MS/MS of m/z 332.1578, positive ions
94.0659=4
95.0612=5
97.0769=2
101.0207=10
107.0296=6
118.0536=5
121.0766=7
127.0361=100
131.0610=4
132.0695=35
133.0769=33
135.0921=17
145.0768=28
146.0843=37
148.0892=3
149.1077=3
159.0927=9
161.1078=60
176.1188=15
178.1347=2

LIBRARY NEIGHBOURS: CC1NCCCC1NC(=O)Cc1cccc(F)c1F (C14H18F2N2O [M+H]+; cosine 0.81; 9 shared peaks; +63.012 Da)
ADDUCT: [M+H]+
CANDIDATE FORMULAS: C10H26N3O7P (-0.9 ppm), C18H19F2N3O (+2.7 ppm), C10H18FN9O3 (-3.4 ppm); 41 CHNOPSFCl formulas within 10 ppm
FORMULA: C18H19F2N3O
FRAGMENTS: 161.1078 C10H13N2+; 146.0843 C9H10N2+; 135.0921 C8H11N2+; 127.0361 C7H5F2+; 107.0296 C7H4F+
SMILES: Cc1ccnc(C2CCN(C(=O)Cc3ccc(F)c(F)c3)CC2)n1
INSTRUMENT: Bruker timsTOF Pro 2
COLLISION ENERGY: 60 eV
CCS: 167.7
